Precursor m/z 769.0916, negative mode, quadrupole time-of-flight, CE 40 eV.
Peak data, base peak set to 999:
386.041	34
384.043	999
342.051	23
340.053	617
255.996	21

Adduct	[2M-H]-
Formula	C15H16ClN3O5S
Fragments	384.043 C15H15ClN3O5S-
